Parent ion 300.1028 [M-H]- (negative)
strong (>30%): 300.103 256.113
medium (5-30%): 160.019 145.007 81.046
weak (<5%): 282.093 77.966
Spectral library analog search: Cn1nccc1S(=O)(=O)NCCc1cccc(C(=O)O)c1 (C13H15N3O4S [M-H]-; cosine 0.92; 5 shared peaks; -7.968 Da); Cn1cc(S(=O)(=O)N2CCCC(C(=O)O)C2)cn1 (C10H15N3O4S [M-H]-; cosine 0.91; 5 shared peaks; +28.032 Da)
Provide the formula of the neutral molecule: C12H19N3O4S
Which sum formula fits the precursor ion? C12H18N3O4S-
What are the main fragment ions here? 256.113 C11H18N3O2S-, 160.019 C4H6N3O2S-, 145.007 C4H5N2O2S-, 81.046 C4H5N2-, 77.966 NO2S-
Write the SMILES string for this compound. Cn1nccc1S(=O)(=O)N1CCCCC1CCC(=O)O
Instrument: Bruker timsTOF Pro 2
Energy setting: 20/40/60 eV combined
Collision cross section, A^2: 166.7
